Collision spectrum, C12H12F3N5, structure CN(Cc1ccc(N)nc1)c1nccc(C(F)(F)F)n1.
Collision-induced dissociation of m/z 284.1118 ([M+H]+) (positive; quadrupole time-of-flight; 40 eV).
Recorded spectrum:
+++ >30%: 107.061 [C6H7N2+]
++ 5-30%: 80.050 [C5H6N+] 108.068 109.076 [C6H9N2+] 190.059 [C7H7F3N3+]
+ <5%: 78.034 [C5H4N+] 92.037 92.050 [C6H6N+] 95.060 [C5H7N2+] 178.059 [C6H7F3N3+] 284.111 [C12H13F3N5+]
Ion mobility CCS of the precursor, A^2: 160.0
